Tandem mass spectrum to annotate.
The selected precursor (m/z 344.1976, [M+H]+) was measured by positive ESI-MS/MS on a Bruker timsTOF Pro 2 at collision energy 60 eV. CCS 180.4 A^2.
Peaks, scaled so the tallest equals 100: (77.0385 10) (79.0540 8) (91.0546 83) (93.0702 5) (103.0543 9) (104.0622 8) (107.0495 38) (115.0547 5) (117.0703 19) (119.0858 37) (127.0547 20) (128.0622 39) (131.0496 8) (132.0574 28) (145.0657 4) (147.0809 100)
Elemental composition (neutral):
C19H25N3O3
Molecular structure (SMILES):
Cc1noc(CC2(O)CCCN(CCc3ccc4c(c3)CCO4)C2)n1
Compound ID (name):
1-[2-(2,3-dihydro-1-benzofuran-5-yl)ethyl]-3-[(3-methyl-1,2,4-oxadiazol-5-yl)methyl]piperidin-3-ol
